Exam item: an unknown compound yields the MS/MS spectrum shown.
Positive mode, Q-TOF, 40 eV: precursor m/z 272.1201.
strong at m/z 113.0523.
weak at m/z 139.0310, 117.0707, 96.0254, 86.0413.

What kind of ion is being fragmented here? [M+H]+. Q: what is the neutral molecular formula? C15H14FN3O. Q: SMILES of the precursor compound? O=C(Nc1ccncc1F)NC1CC1c1ccccc1.
